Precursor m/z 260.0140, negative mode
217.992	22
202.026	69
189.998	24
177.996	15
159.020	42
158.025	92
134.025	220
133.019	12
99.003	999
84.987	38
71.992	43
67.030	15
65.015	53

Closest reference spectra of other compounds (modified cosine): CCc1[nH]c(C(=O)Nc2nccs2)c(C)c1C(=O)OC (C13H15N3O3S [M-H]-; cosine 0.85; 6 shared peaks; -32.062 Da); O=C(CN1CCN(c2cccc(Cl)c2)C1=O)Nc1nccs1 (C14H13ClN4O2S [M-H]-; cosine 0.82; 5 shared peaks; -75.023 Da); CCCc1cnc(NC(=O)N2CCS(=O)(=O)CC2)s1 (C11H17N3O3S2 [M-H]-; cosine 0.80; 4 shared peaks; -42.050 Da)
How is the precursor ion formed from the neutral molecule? [M-H]-
Determine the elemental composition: C11H7N3O3S
Main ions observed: 159.020 C8H3N2O2-; 134.025 C7H4NO2-; 99.003 C3H3N2S-
Translate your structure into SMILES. O=C(Nc1nccs1)c1cccc2[nH]c(=O)oc12
Identity: 2-oxo-N-(1,3-thiazol-2-yl)-2,3-dihydro-1,3-benzoxazole-7-carboxamide
Instrument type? Bruker timsTOF Pro 2
CE: 40 eV
CCS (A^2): 151.0
